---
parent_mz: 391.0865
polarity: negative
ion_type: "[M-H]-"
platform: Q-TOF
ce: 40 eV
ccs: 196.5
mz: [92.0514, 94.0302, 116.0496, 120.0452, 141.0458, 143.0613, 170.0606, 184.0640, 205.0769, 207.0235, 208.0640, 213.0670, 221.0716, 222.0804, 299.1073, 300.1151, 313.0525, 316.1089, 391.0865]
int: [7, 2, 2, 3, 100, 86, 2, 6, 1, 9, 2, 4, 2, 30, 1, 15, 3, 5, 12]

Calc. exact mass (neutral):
392.0943
Molecular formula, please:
C20H16N4O3S
Major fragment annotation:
207.0235 C9H7N2O2S-; 184.0640 C11H8N2O-; 143.0613 C9H7N2-; 141.0458 C9H5N2-; 92.0514 C6H6N-
Putative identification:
1-phenyl-N-[4-(pyridin-2-yloxy)phenyl]-1H-pyrazole-4-sulfonamide
Give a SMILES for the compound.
O=S(=O)(Nc1ccc(Oc2ccccn2)cc1)c1cnn(-c2ccccc2)c1
